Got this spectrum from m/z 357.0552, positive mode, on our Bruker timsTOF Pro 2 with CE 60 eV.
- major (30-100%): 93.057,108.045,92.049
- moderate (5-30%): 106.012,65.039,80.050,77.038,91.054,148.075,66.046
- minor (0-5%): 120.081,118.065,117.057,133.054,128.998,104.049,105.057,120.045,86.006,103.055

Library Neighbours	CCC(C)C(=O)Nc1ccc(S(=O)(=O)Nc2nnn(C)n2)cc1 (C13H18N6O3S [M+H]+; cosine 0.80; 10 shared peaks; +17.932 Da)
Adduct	[M+H]+
Neutral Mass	356.0476
Formula	C12H15F3N2O3S2
Precursor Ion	C12H16F3N2O3S2+
Name	N-[4-({2-[(trifluoromethyl)sulfanyl]ethyl}sulfamoyl)phenyl]propanamide
Smiles	CCC(=O)Nc1ccc(S(=O)(=O)NCCSC(F)(F)F)cc1
